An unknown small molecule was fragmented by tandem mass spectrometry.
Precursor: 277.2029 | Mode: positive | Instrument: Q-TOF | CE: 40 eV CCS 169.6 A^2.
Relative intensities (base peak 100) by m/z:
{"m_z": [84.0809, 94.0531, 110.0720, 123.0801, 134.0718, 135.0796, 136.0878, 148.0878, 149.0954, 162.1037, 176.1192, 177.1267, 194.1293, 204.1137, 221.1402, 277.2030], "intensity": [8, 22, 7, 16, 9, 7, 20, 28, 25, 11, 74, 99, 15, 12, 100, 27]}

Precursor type [M+H]+; M(neutral) = 277.2029 - 1.0073 = 276.1956 Da.
The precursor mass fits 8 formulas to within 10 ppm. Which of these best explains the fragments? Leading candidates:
C12H25FN4O2 -1.9 ppm, 4%
C15H24N4O +2.2 ppm, 97%
C13H29N2O2P -3.8 ppm, 2%
C15H32S2 +3.9 ppm, 22%
C8H21FN10 +7.8 ppm, 53%
With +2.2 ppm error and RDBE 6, C15H24N4O fits the fragments better than the alternatives.
Main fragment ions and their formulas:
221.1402 C11H17N4O+, loss of butene (C4H8)
176.1192 C10H14N3+, loss of C5H11NO
149.0954 C10H13O+, loss of C5H12N4
148.0878 C8H10N3+, loss of C7H15NO
136.0878 C7H10N3+, loss of C8H15NO
123.0801 C8H11O+, loss of C7H14N4
94.0531 C5H6N2+, loss of C10H19N2O
Interpreted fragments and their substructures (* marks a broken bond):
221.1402 *NC(=O)C1CCCCN1c1ccnc(C)n1
176.1192 *C1CCCCN1c1ccnc(C)n1
148.0878 *CCCN(*)c1ccnc(C)n1
136.0878 *CCN(*)c1ccnc(C)n1
Taken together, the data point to Cc1nccc(N2CCCCC2C(=O)NC(C)(C)C)n1 (C15H24N4O).
